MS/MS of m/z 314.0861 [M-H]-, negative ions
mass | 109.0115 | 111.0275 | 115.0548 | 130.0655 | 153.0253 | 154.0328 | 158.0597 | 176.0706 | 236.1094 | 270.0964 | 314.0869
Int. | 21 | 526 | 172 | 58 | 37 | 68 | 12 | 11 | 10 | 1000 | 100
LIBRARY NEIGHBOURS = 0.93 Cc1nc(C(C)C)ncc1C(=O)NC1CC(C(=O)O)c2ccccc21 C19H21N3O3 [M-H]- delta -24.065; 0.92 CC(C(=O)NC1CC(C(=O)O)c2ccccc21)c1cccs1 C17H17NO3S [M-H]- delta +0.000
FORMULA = C17H17NO3S
FRAGMENTS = 270.0964 C16H16NOS-, 115.0548 C9H7-, 111.0275 C6H7S-
RDBE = 10
SMILES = Cc1ccc(CC(=O)NC2CC(C(=O)O)c3ccccc32)s1
INSTRUMENT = Bruker timsTOF Pro 2
COLLISION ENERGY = 20/40/60 eV combined
CCS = 246.1
